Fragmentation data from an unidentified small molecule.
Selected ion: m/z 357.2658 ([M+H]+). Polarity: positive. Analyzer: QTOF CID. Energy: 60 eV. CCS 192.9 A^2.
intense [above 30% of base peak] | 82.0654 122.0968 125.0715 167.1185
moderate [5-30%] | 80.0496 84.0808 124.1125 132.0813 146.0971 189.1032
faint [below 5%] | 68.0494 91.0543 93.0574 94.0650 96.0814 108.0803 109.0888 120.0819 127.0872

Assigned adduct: [M+H]+. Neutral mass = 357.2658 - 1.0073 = 356.2585 Da.
Exam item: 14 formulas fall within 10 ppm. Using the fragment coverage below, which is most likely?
C18H33FN4O2 -0.6 ppm, 87%
C19H37N2O2P -2.1 ppm, 87%
C21H32N4O +2.6 ppm, 98%
Of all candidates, C21H32N4O explains the product ions best (+2.6 ppm, RDBE 8).
Top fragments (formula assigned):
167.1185 C9H15N2O+, loss of C12H18N2
125.0715 C6H9N2O+, loss of C15H24N2
124.1125 C8H14N+, loss of C13H19N3O
122.0968 C8H12N+, loss of C13H21N3O
82.0654 C5H8N+, loss of C16H25N3O
Structural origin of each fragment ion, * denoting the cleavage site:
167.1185 *C(=O)NCC1CCN(C2CC2)C1
124.1125 *CC1CCN(C2CC2)C1
122.0968 *CC1CCN(C2CC2)C1
Here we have N-[(1-cyclopropylpyrrolidin-3-yl)methyl]-4-[methyl(phenyl)amino]piperidine-1-carboxamide, C21H32N4O, whose SMILES is CN(c1ccccc1)C1CCN(C(=O)NCC2CCN(C3CC3)C2)CC1.
This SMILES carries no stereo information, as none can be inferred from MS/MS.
